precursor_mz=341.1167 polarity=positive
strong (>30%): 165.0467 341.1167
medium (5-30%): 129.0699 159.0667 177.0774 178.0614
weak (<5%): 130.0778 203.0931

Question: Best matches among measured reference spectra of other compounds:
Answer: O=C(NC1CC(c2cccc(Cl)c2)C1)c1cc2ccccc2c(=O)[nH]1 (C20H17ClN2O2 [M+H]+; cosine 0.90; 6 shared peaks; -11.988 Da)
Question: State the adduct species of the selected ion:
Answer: [M+H]+
Question: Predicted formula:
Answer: C18H17ClN4O
Question: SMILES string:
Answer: C1(NC(=O)c2ccnc3nc(C)[nH]c23)CC(c2ccc(Cl)cc2)C1
Question: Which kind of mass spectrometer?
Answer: Orbitrap ID-X
Question: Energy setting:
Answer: NCE 20%
